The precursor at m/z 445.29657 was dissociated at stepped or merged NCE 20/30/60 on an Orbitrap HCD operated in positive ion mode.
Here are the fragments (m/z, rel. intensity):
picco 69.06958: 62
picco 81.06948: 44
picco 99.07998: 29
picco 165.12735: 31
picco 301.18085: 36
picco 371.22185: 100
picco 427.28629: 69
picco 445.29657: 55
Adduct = [M+H-2H2O]+
Formula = C27H44O7
Fragments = 427.28629 C27H39O4+, 371.22185 C23H31O4+, 69.06958 C5H9+
Class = Bile acids, alcohols and derivatives
Np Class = Terpenoids / Steroids
Smiles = CC(C)(O)CCC(O)C(C)(O)C1CCC2(O)C3=CC(=O)C4CC(O)C(O)CC4(C)C3CCC12C
Name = 20-HYDROXYECDYSONE
